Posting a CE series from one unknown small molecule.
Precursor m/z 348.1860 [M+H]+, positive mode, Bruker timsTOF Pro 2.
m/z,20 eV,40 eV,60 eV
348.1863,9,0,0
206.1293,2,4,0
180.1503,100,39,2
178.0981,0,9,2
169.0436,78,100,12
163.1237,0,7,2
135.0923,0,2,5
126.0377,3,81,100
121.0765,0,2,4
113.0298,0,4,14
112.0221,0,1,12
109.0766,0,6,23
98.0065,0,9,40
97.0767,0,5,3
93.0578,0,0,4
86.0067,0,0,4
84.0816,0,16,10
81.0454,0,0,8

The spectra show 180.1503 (C10H18N3+) as the strongest signal at low energy, with 126.0377 (C6H8NS+) taking its place at high energy.
1. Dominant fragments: 180.1503 C10H18N3+; 169.0436 C7H9N2OS+; 126.0377 C6H8NS+; 113.0298 C5H7NS+; 112.0221 C5H6NS+; 109.0766 C6H9N2+; 98.0065 C4H4NS+; 84.0816 C5H10N+
2. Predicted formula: C17H25N5OS
3. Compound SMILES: CCn1cc(C2CCN(C(=O)NCC(C)c3nccs3)CC2)cn1
